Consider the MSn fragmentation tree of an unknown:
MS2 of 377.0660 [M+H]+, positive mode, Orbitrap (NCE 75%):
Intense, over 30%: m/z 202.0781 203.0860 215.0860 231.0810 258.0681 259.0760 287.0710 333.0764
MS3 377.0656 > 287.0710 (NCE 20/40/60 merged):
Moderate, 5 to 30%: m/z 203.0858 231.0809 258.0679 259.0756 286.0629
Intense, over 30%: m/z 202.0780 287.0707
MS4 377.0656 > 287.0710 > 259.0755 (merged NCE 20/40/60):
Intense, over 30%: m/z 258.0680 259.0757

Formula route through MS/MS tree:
C21H13O7+ -(C2H2O4)-> C19H11O3+ -(CO)-> C18H11O2+
{"formula": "C21H12O7", "class": "Benzopyrans / 1-benzopyrans", "name": "5-Carboxyfluorescein", "smiles": "O=C(O)c1ccc2c(c1)C(=O)OC21c2ccc(O)cc2Oc2cc(O)ccc21"}
